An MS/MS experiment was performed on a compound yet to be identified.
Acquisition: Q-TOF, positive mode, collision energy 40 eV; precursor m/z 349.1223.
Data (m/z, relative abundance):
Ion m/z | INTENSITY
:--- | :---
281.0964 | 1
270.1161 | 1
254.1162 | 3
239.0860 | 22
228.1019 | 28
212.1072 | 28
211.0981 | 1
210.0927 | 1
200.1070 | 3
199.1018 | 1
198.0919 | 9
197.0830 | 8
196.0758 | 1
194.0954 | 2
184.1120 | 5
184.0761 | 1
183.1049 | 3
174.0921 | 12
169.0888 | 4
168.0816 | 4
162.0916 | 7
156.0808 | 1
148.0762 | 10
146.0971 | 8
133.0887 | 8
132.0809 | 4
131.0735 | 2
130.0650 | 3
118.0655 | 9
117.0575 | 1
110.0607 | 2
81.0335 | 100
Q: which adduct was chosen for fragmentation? [M+H]+
Which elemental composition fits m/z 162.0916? C10H12NO+
Precursor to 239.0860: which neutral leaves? C6H6O2
Elemental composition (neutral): C17H20N2O4S
Determine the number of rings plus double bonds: 9
Suggested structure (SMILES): CC1Cc2cc(S(=O)(=O)N(C)Cc3ccoc3)ccc2N1C(C)=O
Title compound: 1-acetyl-N-[(furan-3-yl)methyl]-N,2-dimethyl-2,3-dihydro-1H-indole-5-sulfonamide
